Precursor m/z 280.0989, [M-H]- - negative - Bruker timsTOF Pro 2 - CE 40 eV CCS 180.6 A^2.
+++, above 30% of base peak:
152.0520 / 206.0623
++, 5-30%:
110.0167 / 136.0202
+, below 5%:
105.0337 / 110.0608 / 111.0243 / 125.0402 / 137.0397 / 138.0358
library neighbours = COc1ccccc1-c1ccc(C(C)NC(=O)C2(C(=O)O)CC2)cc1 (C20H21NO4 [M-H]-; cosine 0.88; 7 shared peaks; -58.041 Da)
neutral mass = 281.1063
candidate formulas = C14H16FNO4 (-0.6 ppm), C10H15N7OS (+1.1 ppm), C8H17FN5O3P (+3.1 ppm), C5H15F4N7S (+5.7 ppm), C12H13F2N5O (-9.4 ppm); 26 CHNOPSFCl formulas within 10 ppm
formula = C14H16FNO4
smiles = COc1ccc(C(C)NC(=O)C2(C(=O)O)CC2)cc1F
